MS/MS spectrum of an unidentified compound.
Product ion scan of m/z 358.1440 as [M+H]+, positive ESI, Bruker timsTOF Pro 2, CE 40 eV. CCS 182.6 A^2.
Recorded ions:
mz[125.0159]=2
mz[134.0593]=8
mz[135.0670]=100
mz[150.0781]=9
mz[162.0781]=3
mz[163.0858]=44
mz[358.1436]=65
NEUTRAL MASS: 357.1356
PRECURSOR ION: C18H21ClN5O+
FRAGMENTS: 150.0781 C6H8N5+; 135.0670 C6H7N4+
DIAGNOSTIC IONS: 125.0159 = chlorobenzyl
FORMULA: C18H20ClN5O
RDBE: 11
GROUPS: aniline nitrogen; benzene ring; aryl chloride
SMILES: O1CCC(CNc2ccc3nnc(C)n3n2)(c2cccc(Cl)c2)CC1
